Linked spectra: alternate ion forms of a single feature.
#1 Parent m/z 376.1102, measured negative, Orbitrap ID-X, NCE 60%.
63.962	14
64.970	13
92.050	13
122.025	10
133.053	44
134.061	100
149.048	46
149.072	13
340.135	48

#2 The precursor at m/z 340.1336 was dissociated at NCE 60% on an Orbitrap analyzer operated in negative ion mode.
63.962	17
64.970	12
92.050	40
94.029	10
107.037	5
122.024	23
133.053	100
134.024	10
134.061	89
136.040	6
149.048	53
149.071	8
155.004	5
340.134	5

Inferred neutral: 341.1408 from 376.1102 as [M+Cl]-; 341.1409 from 340.1336 as [M-H]-
Molecular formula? C15H23N3O4S. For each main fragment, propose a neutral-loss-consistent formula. from the [M-H]- precursor, 134.061 C8H8NO-; 133.053 C8H7NO-; 92.050 C6H6N-; 64.970 HO2S-; 63.962 O2S-. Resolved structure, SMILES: C1COCCN1CCCNS(=O)(=O)c1ccc(NC(C)=O)cc1.
